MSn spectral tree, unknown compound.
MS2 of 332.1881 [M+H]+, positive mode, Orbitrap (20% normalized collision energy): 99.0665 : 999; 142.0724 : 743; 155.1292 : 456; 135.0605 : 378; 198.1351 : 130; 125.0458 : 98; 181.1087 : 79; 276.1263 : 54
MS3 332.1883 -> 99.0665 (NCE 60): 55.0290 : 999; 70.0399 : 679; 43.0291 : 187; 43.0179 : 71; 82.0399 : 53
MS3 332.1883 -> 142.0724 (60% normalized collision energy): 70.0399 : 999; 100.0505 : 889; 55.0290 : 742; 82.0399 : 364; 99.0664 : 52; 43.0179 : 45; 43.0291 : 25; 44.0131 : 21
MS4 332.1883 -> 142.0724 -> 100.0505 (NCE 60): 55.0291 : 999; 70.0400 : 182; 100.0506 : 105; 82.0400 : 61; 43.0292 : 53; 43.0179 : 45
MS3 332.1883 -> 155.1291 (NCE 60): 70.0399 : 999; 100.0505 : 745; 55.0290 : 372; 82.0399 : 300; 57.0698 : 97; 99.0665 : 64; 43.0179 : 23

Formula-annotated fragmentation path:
C17H23FN5O+ -(C14H16FNO)-> C3H7N4+
C17H23FN5O+ -(C13H15F)-> C4H8N5O+ -(CH2N2)-> C3H6N3O+
C17H23FN5O+ -(C10H8FNO)-> C7H15N4+
Based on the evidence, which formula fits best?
C17H22FN5O
Enter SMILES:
c12cc(F)ccc1C(NC(=O)NCc1ncnn1C(C)(C)C)CC2
